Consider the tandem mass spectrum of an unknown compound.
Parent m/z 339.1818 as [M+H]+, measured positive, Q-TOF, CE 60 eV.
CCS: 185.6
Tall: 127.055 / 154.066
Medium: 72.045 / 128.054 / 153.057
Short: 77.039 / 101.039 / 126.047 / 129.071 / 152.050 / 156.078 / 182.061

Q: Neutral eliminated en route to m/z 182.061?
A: C7H15N3O
Q: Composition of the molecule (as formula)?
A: C19H22N4O2
Q: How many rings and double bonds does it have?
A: 11
Q: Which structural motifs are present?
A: amide; urea; benzene ring; pyridine; piperazine
Q: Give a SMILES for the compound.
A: c1(C(=O)N2CCN(C(=O)N(C)C)CC2)cncc(-c2ccccc2)c1
